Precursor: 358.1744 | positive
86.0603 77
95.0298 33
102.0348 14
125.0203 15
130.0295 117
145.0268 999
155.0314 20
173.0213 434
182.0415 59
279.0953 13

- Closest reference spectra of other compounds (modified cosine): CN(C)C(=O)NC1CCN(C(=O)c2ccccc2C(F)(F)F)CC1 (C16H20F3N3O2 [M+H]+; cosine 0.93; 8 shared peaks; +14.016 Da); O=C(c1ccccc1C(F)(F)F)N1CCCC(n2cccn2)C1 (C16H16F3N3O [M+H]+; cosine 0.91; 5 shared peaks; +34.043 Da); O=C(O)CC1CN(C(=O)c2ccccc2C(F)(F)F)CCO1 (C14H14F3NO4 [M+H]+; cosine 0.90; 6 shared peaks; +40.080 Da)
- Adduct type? [M+H]+
- What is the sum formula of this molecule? C17H22F3N3O2
- What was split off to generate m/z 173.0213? C9H19N3O
- Suggested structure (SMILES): CCN(C)C(=O)NC1CCN(C(=O)c2ccccc2C(F)(F)F)CC1
- Instrument: Bruker timsTOF Pro 2
- Which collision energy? 60 eV
- CCS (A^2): 173.8
